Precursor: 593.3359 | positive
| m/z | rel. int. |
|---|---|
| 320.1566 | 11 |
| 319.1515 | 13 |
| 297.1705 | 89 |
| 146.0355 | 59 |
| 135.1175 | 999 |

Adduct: [2M+H]+. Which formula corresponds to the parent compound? C17H20N4O. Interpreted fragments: 297.1705 C17H21N4O+, 146.0355 C7H4N3O+, 135.1175 C10H15+. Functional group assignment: amide; pyrazole; pyrimidine. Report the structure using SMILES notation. O=C(NC12CC3CC(CC(C3)C1)C2)c1cnn2cccnc12. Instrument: Bruker timsTOF Pro 2. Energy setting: 60 eV. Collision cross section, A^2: 251.3.
